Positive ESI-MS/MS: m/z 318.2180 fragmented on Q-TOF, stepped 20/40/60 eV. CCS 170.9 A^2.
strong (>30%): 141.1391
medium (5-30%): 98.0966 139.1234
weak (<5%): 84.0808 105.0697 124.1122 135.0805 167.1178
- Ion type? [M+H]+
- Formula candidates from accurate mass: C18H27N3O2 (+1.2 ppm), C13H28ClN7 (+3.9 ppm), C16H32NO3P (-4.0 ppm), C11H24FN9O (+6.1 ppm), C15H31N3O2S (-9.4 ppm); 12 CHNOPSFCl formulas within 10 ppm
- Based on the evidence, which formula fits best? C18H27N3O2
- Label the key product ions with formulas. 141.1391 C8H17N2+, 139.1234 C8H15N2+, 98.0966 C6H12N+
- Deduced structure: COc1ccccc1CCNC(=O)N1CCN2CCCCC2C1
- Chemical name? N-[2-(2-methoxyphenyl)ethyl]-octahydro-1H-pyrido[1,2-a]pyrazine-2-carboxamide
